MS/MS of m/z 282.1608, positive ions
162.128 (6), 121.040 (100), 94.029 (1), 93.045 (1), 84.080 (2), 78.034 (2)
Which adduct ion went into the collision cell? [M+H]+. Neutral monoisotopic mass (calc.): 281.1528. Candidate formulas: C17H19N3O (+2.5 ppm), C16H24ClNO (-4.0 ppm), C9H23N5O3S (+4.8 ppm); 14 CHNOPSFCl formulas within 10 ppm. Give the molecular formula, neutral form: C17H19N3O. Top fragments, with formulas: 162.128 C11H16N+; 121.040 C6H5N2O+. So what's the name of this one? 4-phenyl-N-(pyridin-3-yl)piperidine-1-carboxamide. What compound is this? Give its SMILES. n1cccc(NC(=O)N2CCC(c3ccccc3)CC2)c1. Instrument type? Bruker timsTOF Pro 2. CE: 40 eV. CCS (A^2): 177.2.
